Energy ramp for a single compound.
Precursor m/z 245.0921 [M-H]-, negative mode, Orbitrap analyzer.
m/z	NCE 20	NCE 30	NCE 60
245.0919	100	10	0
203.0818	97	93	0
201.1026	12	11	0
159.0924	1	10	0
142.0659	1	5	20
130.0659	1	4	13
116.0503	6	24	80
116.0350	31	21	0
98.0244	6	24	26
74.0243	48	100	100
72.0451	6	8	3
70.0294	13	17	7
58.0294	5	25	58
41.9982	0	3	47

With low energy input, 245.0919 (C13H13N2O3-) is the prominent product ion; with high energy input, 74.0243 (C2H4NO2-) is.
Question: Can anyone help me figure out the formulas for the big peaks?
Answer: 203.0818 C11H11N2O2-, 201.1026 C12H13N2O-, 159.0924 C10H11N2-, 142.0659 C10H8N-, 130.0659 C9H8N-, 116.0503 C8H6N-, 116.0350 C4H6NO3-, 98.0244 C4H4NO2-
Question: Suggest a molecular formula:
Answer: C13H14N2O3
Question: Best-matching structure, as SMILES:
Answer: CC(=O)NC(Cc1c[nH]c2ccccc12)C(=O)O
Question: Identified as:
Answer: N-Acetyl-DL-tryptophan
